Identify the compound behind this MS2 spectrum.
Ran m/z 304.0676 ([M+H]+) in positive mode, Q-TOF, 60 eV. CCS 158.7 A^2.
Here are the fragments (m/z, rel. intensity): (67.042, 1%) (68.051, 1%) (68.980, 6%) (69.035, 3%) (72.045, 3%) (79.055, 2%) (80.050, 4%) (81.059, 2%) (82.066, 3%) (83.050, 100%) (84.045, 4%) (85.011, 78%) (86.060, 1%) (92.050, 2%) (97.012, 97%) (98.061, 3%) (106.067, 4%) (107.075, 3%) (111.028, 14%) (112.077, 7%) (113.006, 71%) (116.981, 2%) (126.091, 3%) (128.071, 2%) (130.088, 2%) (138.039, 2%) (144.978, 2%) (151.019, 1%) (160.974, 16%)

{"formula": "C12H17NO4S2", "smiles": "Cc1csc(S(=O)(=O)N2CCOCC23CCOC3)c1"}
